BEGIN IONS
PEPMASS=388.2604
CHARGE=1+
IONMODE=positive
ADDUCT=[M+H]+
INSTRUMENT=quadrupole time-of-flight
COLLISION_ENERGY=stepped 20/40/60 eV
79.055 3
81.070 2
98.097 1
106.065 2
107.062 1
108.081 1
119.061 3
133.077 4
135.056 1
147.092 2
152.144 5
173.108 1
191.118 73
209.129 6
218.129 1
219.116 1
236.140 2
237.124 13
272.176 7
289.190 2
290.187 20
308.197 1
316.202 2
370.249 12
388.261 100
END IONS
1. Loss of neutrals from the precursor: H2O (water) to 370.249
2. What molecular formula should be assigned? C22H33N3O3
3. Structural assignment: O1C(C)CN(c2ccnc(C(=O)N3CC(C)(C)OC4(CCCC4)C3)c2)CC1C
4. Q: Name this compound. 9-[4-(2,6-dimethylmorpholin-4-yl)pyridine-2-carbonyl]-7,7-dimethyl-6-oxa-9-azaspiro[4.5]decane
